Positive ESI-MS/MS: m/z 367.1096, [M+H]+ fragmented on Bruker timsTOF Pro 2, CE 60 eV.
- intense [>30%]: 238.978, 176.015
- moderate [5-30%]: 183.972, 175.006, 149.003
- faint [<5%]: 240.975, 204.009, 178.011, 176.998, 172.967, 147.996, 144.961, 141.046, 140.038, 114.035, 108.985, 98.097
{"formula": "C17H20Cl2N4O", "name": "({1-[1-(3,4-dichlorophenyl)-1H-pyrazole-3-carbonyl]pyrrolidin-3-yl}methyl)dimethylamine", "smiles": "CN(C)CC1CCN(C(=O)c2ccn(-c3ccc(Cl)c(Cl)c3)n2)C1"}
